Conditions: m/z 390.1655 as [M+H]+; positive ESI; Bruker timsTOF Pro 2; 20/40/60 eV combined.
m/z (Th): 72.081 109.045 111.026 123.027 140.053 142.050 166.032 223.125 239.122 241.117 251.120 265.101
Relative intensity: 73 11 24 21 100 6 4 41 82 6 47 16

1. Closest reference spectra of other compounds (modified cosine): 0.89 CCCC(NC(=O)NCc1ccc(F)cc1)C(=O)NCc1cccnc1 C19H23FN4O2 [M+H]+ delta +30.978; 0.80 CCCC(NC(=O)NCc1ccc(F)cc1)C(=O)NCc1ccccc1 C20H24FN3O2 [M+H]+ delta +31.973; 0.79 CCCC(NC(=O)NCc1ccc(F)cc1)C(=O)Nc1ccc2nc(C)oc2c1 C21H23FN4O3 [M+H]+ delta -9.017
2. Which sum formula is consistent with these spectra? C20H24FN3O2S
3. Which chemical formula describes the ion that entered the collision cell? C20H25FN3O2S+
4. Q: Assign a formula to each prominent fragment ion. 251.120 C13H16FN2O2+; 140.053 C7H10NS+; 72.081 C4H10N+
5. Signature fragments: 109.045 = fluorobenzyl
6. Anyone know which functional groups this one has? amide, urea, benzene ring, thiophene, aryl fluoride
7. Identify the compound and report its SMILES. CCCC(NC(=O)NCc1ccc(F)cc1)C(=O)N1CCc2sccc2C1
